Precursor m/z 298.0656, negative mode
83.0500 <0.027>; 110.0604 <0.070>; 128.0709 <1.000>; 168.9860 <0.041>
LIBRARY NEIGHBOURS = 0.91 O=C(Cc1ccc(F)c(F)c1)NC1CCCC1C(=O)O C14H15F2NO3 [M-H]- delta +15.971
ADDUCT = [M-H]-
FORMULA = C14H15ClFNO3
SMILES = O=C(Cc1ccc(F)cc1Cl)NC1CCCC1C(=O)O
INSTRUMENT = Bruker timsTOF Pro 2
COLLISION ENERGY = 60 eV
CCS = 168.4
